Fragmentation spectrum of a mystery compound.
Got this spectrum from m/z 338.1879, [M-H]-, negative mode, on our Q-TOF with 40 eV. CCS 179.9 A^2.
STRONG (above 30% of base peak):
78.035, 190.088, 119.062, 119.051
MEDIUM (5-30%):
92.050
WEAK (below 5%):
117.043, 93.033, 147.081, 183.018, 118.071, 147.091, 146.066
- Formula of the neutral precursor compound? C20H25N3O2
- Structure, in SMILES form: CC(CCc1ccc(O)cc1)NC(=O)N1CCCC1c1ccncc1
